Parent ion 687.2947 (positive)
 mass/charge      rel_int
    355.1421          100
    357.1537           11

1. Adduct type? [2M+Na]+
2. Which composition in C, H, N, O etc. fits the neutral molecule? C21H20N2O2
3. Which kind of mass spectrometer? Bruker timsTOF Pro 2
4. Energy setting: 20 eV
5. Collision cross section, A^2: 267.5
